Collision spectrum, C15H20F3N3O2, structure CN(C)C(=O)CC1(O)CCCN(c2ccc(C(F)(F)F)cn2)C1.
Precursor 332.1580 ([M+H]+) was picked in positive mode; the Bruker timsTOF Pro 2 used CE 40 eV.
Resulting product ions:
# HIGH [above 30% of base peak]
241.096 [C12H12F3N2+]
# MID [5-30%]
72.044 [C3H6NO+]; 175.048 [C7H6F3N2+]
# LOW [below 5%]
140.108 [C8H14NO+]; 163.049 [C6H6F3N2+]; 269.090 [C13H12F3N2O+]
Collision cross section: 170.4
